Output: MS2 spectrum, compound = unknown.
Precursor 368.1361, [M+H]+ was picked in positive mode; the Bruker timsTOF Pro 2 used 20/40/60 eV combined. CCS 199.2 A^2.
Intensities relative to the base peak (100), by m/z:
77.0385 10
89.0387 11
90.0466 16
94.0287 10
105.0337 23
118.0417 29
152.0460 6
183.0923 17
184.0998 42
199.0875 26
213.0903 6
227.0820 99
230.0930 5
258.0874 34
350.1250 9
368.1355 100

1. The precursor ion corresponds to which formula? C18H18N5O4+
2. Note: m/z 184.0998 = C12H12N2+
3. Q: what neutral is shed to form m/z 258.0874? C5H6N2O
4. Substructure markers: 105.0337 = benzoyl; 77.0385 = phenyl
5. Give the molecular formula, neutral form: C18H17N5O4
6. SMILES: Cc1nn(Cc2ccc(C(=O)Nc3ncccc3O)cc2)c(C)c1[N+](=O)[O-]
